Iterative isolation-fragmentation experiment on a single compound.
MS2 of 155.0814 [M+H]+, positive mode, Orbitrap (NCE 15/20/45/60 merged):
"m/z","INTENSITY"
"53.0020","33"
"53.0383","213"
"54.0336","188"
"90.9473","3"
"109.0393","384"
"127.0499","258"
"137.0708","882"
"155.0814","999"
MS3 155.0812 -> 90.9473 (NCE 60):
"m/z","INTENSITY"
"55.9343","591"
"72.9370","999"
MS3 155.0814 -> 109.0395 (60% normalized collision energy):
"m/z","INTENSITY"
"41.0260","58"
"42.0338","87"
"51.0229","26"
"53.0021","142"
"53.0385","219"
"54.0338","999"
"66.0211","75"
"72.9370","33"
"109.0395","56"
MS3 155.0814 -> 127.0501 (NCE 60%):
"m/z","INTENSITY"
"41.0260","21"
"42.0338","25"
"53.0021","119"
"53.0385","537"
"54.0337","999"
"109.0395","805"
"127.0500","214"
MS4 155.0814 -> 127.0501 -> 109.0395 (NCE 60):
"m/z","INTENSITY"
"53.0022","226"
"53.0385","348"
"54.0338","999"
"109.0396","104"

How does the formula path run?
C7H11N2O2+ -(C2H6O)-> C5H5N2O+
C7H11N2O2+ -(C2H4)-> C5H7N2O2+ -(H2O)-> C5H5N2O+
FORMULA: C7H10N2O2
SMILES: CCn1nc(C(=O)O)cc1C
NAME: 1-ethyl-5-methyl-1H-pyrazole-3-carboxylic acid
